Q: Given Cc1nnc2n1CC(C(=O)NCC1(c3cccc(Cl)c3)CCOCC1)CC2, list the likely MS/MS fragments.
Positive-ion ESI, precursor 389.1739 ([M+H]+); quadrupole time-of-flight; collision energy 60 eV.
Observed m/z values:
mz	INTENSITY
164.0825	34
163.0312	37
151.0317	34
144.0939	51
136.0875	1000
134.0719	42
130.0774	34
129.0705	64
128.0627	66
125.0160	296
124.0875	33
110.0721	53
